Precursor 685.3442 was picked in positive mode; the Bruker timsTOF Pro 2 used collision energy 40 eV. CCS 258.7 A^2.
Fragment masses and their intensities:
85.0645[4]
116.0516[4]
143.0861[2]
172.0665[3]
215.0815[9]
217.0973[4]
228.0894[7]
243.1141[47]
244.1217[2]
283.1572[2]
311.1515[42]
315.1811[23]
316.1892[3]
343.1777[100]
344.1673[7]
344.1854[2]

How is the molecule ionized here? [2M+H]+. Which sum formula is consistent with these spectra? C18H22N4O3. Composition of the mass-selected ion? C36H45N8O6+. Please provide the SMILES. COC1(c2noc(-c3ccc(CN4CCNC(=O)C4)cc3)n2)CCC1.
